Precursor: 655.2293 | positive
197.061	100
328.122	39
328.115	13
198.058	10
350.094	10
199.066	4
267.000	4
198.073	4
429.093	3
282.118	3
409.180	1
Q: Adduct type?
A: [2M+H]+
Q: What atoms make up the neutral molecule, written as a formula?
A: C18H17NO5
Q: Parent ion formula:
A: C36H35N2O10+
Q: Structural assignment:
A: C(=O)(c1ccccc1Oc1ccccc1)N1CCOC(C(=O)O)C1
Q: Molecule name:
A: 4-(2-phenoxybenzoyl)morpholine-2-carboxylic acid
Q: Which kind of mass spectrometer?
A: Bruker timsTOF Pro 2
Q: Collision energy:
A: 20/40/60 eV combined
